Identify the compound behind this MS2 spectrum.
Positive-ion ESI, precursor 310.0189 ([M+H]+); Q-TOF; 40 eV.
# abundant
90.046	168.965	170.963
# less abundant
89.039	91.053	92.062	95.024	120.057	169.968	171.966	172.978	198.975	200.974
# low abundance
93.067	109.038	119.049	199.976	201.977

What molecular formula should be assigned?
C12H12BrN3O2
What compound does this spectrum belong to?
N-[(5-bromo-2-methoxyphenyl)methyl]-1H-pyrazole-3-carboxamide
SMILES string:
Brc1ccc(OC)c(CNC(=O)c2cc[nH]n2)c1
